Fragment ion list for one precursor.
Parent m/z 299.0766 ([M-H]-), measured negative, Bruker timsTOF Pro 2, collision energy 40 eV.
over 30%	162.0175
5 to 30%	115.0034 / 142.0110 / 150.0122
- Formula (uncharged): C12H11F3N4O2
- Which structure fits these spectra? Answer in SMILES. O=C(NCCOc1ccc(C(F)(F)F)cn1)c1cc[nH]n1
